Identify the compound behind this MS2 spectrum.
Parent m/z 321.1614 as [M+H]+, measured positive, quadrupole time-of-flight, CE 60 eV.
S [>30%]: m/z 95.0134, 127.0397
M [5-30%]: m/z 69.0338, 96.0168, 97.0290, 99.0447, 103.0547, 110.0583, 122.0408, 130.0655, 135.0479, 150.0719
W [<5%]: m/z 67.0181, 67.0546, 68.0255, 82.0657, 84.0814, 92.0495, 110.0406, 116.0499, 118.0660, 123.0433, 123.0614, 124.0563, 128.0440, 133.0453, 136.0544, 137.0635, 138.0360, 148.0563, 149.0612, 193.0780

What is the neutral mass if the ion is [M+H]+? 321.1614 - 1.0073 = 320.1541 Da.
At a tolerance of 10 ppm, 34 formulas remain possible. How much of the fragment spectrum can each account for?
C17H21FN2O3 +1.6 ppm, 86%
C11H22FN6O2P +4.8 ppm, 67%
C17H24N2O2S -5.4 ppm, 68%
C10H18F2N8O2 +6.4 ppm, 73%
C12H24N4O4S +7.2 ppm, 78%
m/z 133.0453 unexplained by C12H24N4O4S; explained by C17H21FN2O3 as C9H6F+.
C17H21FN2O3 is favoured by the fragmentation data (+1.6 ppm; RDBE 8).
Working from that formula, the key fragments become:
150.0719 C9H9FN+, loss of C8H13NO3
135.0479 C8H6FN+, loss of C9H16NO3
130.0655 C9H8N+, loss of C8H14FNO3
127.0397 C6H7O3+, loss of C11H15FN2
122.0408 C7H5FN+, loss of C10H17NO3
99.0447 C5H7O2+, loss of C12H15FN2O
97.0290 C5H5O2+, loss of C12H17FN2O
Fragment-to-structure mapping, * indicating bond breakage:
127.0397 *C(=O)C1(C(=O)OC)CC1
122.0408 *C(*)Nc1ccccc1F
99.0447 *C1(C(=O)OC)CC1
97.0290 *C1(C(=O)OC)CC1
Taken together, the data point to COC(=O)C1(C(=O)N2CCC(Nc3ccccc3F)CC2)CC1 (C17H21FN2O3).
